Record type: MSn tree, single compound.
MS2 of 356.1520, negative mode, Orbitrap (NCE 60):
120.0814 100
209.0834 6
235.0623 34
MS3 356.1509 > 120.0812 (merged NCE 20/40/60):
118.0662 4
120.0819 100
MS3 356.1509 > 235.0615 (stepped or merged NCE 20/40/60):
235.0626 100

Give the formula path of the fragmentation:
C21H18N5O- -(C13H8N4O)-> C8H10N-
C21H18N5O- -(C8H11N)-> C13H7N4O-
1. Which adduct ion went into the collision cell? [M-H]-
2. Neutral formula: C21H19N5O
3. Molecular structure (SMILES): Cc1ccc(NC(=O)Nc2c(-c3ccncc3)nc3ccccn23)cc1C
4. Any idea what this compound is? 1-(3,4-DIMETHYLPHENYL)-3-[2-(PYRIDIN-4-YL)IMIDAZO[1,2-A]PYRIDIN-3-YL]UREA
